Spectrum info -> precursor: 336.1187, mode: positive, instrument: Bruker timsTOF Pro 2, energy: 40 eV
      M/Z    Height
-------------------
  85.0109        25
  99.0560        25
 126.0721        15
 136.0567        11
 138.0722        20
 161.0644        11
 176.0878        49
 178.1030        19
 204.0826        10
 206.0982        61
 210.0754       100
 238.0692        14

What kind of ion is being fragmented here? [M+H]+. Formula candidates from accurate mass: C16H18FN3O2S (+3.1 ppm), C9H23Cl2N5O4 (-3.8 ppm), C8H17ClF3N7O2 (+8.9 ppm); 69 CHNOPSFCl formulas within 10 ppm. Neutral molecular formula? C16H18FN3O2S. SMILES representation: Cc1nc(CSC2CCCN(c3ccc(F)cc3C)C2=O)no1.
